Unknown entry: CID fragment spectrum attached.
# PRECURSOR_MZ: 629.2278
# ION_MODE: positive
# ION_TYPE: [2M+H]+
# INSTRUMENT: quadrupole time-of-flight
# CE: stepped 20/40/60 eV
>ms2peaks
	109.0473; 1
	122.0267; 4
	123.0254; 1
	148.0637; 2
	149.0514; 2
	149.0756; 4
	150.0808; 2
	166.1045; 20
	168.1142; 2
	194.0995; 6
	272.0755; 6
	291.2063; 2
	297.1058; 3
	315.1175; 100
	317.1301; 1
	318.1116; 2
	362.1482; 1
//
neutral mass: 314.1100
precursor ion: C28H39F2N4O6S2+
fragments: 315.1175 C14H20FN2O3S+, 149.0756 C10H10F+, 122.0267 C3H8NO2S+
formula: C14H19FN2O3S
rdbe: 6
groups: amide, sulfonamide, benzene ring, aryl fluoride
name: N-{1-[3-(2-fluorophenyl)-3-methylazetidin-1-yl]-1-oxopropan-2-yl}methanesulfonamide
smiles: CC(NS(C)(=O)=O)C(=O)N1CC(C)(c2ccccc2F)C1
